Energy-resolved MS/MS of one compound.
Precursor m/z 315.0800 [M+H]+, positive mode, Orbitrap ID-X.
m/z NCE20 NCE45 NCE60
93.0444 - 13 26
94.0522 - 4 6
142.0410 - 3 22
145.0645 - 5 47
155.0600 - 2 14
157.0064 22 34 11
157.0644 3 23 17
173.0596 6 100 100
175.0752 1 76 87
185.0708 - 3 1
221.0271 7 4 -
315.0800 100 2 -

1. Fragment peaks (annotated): 157.0064 C5H5N2O2S+, 145.0645 C10H9O+, 142.0410 C10H6O+, 93.0444 C5H5N2+
2. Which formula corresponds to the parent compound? C16H14N2O3S
3. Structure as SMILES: COc1ccc(S(=O)(=O)Nc2ccncc2)c2ccccc12
